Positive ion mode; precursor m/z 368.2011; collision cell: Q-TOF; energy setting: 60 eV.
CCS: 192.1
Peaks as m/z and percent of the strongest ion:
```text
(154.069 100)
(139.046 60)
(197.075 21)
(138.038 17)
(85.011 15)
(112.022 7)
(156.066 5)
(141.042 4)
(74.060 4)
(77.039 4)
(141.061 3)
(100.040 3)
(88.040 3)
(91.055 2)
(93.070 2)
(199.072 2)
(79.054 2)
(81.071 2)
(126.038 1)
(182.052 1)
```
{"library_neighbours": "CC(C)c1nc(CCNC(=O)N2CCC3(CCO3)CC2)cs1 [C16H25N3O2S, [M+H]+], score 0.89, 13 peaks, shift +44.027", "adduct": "[M+H]+", "formula": "C18H29N3O3S", "fragments": "197.075 C9H13N2OS+, 154.069 C8H12NS+, 139.046 C7H9NS+", "smiles": "CC(C)c1nc(CCNC(=O)N2CCOC3(CCOCC3)CC2)cs1", "name": "N-{2-[2-(propan-2-yl)-1,3-thiazol-4-yl]ethyl}-3,7-dioxa-10-azaspiro[5.6]dodecane-10-carboxamide"}
